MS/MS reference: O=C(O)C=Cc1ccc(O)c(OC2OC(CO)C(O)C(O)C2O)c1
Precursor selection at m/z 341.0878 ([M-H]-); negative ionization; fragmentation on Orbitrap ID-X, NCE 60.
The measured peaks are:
abundant (above 30% of base peak): [135.045 [C8H7O2-]]
less abundant (5-30%): [179.035 [C9H7O4-]]
low abundance (below 5%): [134.037 [C8H6O2-]]
